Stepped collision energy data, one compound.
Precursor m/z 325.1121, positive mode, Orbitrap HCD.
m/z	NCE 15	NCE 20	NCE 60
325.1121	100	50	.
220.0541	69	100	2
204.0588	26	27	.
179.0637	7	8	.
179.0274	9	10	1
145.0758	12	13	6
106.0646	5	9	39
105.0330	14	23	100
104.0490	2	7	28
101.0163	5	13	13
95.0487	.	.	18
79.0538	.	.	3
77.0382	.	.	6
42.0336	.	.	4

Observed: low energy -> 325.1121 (C17H17N4OS+) base peak; high energy -> 105.0330 (C7H5O+) base peak.
1. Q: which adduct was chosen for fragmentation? [M+H]+
2. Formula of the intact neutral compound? C17H16N4OS
3. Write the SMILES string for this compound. O=C(NC(=S)NC1=NN(c2ccccc2)CC1)c1ccccc1
